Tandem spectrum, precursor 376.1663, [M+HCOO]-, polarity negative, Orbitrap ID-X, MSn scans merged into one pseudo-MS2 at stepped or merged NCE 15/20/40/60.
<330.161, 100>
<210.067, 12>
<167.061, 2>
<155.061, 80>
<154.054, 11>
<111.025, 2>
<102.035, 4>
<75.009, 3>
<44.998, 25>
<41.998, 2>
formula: C21H21N3O
groups: amide, benzene ring, pyridine
smiles: CCCc1ccc(C(=O)NCc2cccnc2-c2ccncc2)cc1
